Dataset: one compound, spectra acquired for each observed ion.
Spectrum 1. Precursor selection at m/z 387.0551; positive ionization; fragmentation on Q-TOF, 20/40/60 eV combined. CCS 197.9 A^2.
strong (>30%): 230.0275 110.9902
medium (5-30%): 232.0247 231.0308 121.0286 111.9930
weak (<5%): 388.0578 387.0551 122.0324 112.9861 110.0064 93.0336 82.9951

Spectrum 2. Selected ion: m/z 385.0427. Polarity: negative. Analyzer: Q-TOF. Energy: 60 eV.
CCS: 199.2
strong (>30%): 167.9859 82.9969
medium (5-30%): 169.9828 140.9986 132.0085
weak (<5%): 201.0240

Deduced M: 386.0478 from 387.0551 as [M+H]+; 386.0500 from 385.0427 as [M-H]-.
- Which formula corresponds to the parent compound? C19H15ClN2O3S
- Interpreted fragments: from the [M-H]- precursor, 167.9859 C7H3ClNO2-, 132.0085 C7H2NO2-, 82.9969 C4H3S-
- Annotation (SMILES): COc1ccc(Cl)cc1NC(=O)c1ccc(NC(=O)c2cccs2)cc1
